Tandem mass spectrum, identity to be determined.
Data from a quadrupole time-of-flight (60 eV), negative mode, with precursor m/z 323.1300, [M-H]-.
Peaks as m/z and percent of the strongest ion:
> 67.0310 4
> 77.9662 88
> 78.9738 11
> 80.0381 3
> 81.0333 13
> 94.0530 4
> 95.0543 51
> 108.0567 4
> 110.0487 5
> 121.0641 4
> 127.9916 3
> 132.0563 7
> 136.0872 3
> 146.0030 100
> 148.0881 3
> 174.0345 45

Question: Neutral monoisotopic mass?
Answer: 324.1368
Question: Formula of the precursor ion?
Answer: C13H19N6O2S-
Question: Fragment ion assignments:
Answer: 174.0345 C5H8N3O2S-, 146.0030 C3H4N3O2S-, 132.0563 C7H6N3-, 78.9738 HNO2S-, 77.9662 NO2S-
Question: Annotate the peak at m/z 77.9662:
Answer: NO2S-
Question: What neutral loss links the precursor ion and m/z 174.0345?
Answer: C8H11N3
Question: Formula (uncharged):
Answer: C13H20N6O2S
Question: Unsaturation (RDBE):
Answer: 7
Question: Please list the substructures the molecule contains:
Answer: sulfonamide; piperidine; imidazole
Question: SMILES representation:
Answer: CCn1cnc(S(=O)(=O)N2CCCCC2c2n[nH]c(C)n2)c1
